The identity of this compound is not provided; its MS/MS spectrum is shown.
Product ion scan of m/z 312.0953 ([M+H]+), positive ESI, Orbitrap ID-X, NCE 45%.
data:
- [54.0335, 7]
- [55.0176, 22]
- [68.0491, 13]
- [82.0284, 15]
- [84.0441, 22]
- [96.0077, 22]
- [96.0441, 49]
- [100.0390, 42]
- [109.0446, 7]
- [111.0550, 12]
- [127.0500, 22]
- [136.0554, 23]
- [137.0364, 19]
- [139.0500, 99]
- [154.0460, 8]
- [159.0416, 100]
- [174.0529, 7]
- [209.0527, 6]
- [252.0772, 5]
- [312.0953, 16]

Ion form [M+H]+; neutral M computed as 312.0953 - 1.0073 = 311.0880.
27 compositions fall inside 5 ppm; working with C14H12F3N3O2 (-0.4 ppm; RDBE 9).
Interpretation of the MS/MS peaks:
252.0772 C14H10N3O2+, loss of F3H3
174.0529 C8H7F3N+, loss of C6H6N2O2
159.0416 C8H6F3+, loss of C6H7N3O2
154.0460 C8H6F2N+, loss of C6H7FN2O2
139.0500 C6H7N2O2+, loss of C8H6F3N
136.0554 C8H7FN+, loss of C6H6F2N2O2
111.0550 C5H7N2O+, loss of C9H6F3NO
109.0446 C7H6F+, loss of C7H7F2N3O2
Assigned: 2-METHOXY-N-{[2-(TRIFLUOROMETHYL)PHENYL]METHYL}PYRIMIDINE-5-CARBOXAMIDE / C14H12F3N3O2 / O(C)c1ncc(C(=O)NCc2ccccc2C(F)(F)F)cn1
